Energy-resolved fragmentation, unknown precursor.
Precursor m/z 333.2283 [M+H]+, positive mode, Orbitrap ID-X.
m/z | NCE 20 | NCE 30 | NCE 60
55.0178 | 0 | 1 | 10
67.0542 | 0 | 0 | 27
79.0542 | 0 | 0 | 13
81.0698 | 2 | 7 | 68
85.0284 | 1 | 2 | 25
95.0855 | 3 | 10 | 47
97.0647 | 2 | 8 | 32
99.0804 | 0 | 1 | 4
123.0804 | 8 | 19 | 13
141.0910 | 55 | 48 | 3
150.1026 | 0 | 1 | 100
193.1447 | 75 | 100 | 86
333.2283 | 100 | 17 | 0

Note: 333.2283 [C18H29N4O2+] is the top peak at low CE, replaced by 150.1026 [C8H12N3+] once the energy is high.
formula	C18H28N4O2
smiles	N1(c2cc(C3CC3)[nH]n2)CCN(C(=O)CCC2CCCCO2)CC1
